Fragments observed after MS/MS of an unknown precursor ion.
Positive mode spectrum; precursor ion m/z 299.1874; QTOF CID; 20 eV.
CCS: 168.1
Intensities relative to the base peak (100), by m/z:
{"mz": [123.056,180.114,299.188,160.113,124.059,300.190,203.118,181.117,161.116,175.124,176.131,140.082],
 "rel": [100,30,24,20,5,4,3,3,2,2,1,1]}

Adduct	[M+H]+
Formula	C17H22N4O
Smiles	c1(C(=O)N2Cc3ccccc3N(C)CC2C)cn(C)nc1C
